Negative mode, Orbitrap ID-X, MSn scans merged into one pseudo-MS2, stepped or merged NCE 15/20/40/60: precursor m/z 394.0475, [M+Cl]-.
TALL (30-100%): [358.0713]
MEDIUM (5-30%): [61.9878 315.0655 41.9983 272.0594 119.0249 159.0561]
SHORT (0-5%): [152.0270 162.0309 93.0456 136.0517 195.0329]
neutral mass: 359.0785
formula: C16H14ClN5O3
precursor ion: C16H14Cl2N5O3-
fragments: 358.0713 C16H13ClN5O3-; 315.0655 C15H12ClN4O2-; 272.0594 C14H11ClN3O-; 119.0249 C6H3N2O-; 41.9983 CNO-
diagnostic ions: 41.9983 = cyanate
smiles: N1(c2cc(C(=O)Nc3ccc(C(N)=O)nc3)ccc2Cl)CCNC1=O
